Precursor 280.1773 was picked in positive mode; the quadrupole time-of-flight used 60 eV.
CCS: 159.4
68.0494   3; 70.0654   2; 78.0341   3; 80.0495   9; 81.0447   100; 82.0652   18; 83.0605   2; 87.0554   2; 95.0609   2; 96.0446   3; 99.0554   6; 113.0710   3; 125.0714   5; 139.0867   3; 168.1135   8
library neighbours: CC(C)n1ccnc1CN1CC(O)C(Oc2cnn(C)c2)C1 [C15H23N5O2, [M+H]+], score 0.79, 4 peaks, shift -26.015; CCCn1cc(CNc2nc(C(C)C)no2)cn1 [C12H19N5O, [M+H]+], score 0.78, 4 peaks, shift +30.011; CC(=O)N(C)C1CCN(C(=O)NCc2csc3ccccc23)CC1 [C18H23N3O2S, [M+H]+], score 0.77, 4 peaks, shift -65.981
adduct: [M+H]+
neutral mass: 279.1695
candidate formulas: C13H21N5O2 (+1.8 ppm), C12H26ClN3O2 (-4.8 ppm), C8H22ClN9 (+4.9 ppm); 7 CHNOPSFCl formulas within 10 ppm
formula: C13H21N5O2
name: rac-(3aR,7aS)-1-(2-methoxyethyl)-5-[(1H-pyrazol-3-yl)methyl]-octahydro-1H-imidazo[4,5-c]pyridin-2-one
smiles: COCCN1C(=O)NC2CN(Cc3cc[nH]n3)CCC21
